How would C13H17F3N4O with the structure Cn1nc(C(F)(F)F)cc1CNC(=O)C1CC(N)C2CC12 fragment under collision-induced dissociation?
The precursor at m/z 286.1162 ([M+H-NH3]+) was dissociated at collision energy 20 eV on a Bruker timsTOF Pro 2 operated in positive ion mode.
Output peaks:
>30% at m/z 163.048,286.116.
5-30% at m/z 81.070,107.049.
<5% at m/z 79.055,93.071,136.076,151.049,165.064,206.053.
